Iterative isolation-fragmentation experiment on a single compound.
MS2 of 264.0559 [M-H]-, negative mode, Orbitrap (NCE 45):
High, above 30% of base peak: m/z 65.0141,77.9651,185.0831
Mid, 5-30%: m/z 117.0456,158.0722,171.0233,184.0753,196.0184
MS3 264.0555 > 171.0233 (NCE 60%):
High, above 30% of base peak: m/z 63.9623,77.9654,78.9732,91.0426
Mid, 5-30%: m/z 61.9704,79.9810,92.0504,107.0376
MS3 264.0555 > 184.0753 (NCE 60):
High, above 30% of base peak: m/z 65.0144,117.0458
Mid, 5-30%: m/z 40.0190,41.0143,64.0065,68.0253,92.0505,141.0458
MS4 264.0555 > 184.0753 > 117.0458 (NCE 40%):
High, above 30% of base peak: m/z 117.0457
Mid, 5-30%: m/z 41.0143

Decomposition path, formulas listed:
C10H10N5O2S- -(C4H3N3)-> C6H7N2O2S-
C10H10N5O2S- -(H2NO2S)-> C10H8N4-
1. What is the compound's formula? C10H11N5O2S
2. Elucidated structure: Nc1cc(Nc2ccc(S(N)(=O)=O)cc2)ncn1
3. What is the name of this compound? 4-[(6-AMINO-4-PYRIMIDINYL)AMINO]BENZENESULFONAMIDE
